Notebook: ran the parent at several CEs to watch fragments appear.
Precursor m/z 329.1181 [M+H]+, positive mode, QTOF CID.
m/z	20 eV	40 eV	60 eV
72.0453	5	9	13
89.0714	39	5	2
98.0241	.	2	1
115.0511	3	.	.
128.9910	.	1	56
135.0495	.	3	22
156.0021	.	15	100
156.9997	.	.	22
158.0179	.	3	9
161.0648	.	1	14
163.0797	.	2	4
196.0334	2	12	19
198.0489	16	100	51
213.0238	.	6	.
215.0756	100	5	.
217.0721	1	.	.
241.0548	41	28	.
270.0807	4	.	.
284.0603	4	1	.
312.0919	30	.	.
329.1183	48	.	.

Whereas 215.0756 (C10H13ClFN2+) is the most intense fragment under gentle conditions, 156.0021 (C7H4ClFN+) prevails under harsh ones.
Main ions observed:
312.0919 C14H16ClFN3O2+; 241.0548 C11H11ClFN2O+; 215.0756 C10H13ClFN2+; 198.0489 C10H10ClFN+; 196.0334 C10H8ClFN+; 161.0648 C10H8FN+; 156.0021 C7H4ClFN+; 135.0495 C8H6FN+
Chemical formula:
C14H18ClFN4O2
Q: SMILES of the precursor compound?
NC(=O)CCNC(=O)NC1CCN(c2ccc(F)c(Cl)c2)C1
